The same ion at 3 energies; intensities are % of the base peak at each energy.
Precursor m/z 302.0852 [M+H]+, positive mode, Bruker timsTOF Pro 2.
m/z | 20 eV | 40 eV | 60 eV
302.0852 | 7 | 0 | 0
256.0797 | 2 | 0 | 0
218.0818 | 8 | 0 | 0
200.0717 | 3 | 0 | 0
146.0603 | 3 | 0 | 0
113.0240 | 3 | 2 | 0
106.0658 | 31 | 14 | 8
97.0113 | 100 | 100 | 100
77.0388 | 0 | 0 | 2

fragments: 106.0658 C7H8N+; 97.0113 C5H5S+
formula: C16H15NO3S
smiles: O=C(O)C1CC1C(=O)N(Cc1ccsc1)c1ccccc1
